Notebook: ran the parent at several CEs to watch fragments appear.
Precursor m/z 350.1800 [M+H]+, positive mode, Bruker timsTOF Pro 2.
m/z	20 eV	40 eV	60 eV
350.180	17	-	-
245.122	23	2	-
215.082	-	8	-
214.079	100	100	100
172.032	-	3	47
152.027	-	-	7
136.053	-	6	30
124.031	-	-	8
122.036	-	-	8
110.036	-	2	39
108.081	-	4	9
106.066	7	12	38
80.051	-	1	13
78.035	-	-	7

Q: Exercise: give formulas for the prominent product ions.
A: 245.122 C10H15F2N4O+, 214.079 C9H10F2N3O+, 172.032 C6H4F2N3O+, 110.036 C4H4N3O+
Q: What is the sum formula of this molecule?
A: C17H21F2N5O
Q: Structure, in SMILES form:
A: CC1CC(C(F)F)n2ncc(C(=O)N(C)C(C)c3cccnc3)c2N1
